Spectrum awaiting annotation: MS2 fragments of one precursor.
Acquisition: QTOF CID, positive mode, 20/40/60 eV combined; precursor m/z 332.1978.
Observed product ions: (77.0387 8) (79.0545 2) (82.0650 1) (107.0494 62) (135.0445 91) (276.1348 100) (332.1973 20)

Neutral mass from [M+H]+: 332.1978 - 1.0073 = 331.1905 Da.
Candidate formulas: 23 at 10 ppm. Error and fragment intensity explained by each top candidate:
C11H25N9OS +0.7 ppm, 100%
C18H25N3O3 +2.8 ppm, 100%
C13H26ClN7O +5.4 ppm, 100%
C12H26N7O2P +5.9 ppm, 100%
C11H22FN9O2 +7.5 ppm, 100%
Tie-break: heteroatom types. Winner C18H25N3O3 (+2.8 ppm, RDBE 8); runner-up C11H25N9OS needs more element kinds.
With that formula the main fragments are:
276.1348 C14H18N3O3+, loss of butene (C4H8)
135.0445 C8H7O2+, loss of C10H19N3O
107.0494 C7H7O+, loss of C11H19N3O2
77.0387 C6H5+, loss of C12H21N3O3; phenyl
What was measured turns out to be CC(C)(C)OC(=O)c1ccc(CNc2nnc(C(C)(C)C)o2)cc1, i.e. C18H25N3O3.
